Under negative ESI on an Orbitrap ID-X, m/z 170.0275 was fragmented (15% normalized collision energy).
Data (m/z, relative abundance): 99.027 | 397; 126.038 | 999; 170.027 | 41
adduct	[M-H]-
formula	C7H9NO2S
smiles	CC(C)c1ncsc1C(=O)O
